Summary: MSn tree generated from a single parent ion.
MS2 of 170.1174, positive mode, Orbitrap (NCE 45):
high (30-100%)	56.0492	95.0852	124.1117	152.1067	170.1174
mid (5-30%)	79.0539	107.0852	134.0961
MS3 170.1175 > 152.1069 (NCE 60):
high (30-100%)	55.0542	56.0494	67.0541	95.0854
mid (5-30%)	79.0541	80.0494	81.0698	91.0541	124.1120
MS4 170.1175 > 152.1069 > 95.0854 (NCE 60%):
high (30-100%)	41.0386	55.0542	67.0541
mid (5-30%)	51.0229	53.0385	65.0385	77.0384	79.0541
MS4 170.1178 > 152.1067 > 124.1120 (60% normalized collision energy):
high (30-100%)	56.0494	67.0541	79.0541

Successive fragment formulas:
C9H16NO2+ -(H2O)-> C9H14NO+ -(C2H3NO)-> C7H11+
C9H16NO2+ -(H2O)-> C9H14NO+ -(CO)-> C8H14N+
{"adduct": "[M+H]+", "formula": "C9H15NO2", "smiles": "C1CCC2CNCC1C2C(=O)O", "name": "3-azabicyclo[3.3.1]nonane-9-carboxylic acid"}
